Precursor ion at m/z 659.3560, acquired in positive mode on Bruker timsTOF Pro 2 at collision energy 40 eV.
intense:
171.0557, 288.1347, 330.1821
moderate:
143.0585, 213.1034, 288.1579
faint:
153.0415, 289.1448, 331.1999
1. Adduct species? [2M+H]+
2. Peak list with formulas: 330.1821 C18H24N3O3+; 288.1347 C15H18N3O3+; 213.1034 C13H13N2O+; 171.0557 C10H7N2O+; 143.0585 C9H7N2+
3. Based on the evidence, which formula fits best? C18H23N3O3
4. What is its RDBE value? 9
5. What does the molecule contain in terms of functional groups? amide; benzene ring; morpholine; pyrazole
6. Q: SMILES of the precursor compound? CC(C)OCC1CN(C(=O)c2ccccc2-c2cn[nH]c2)CCO1
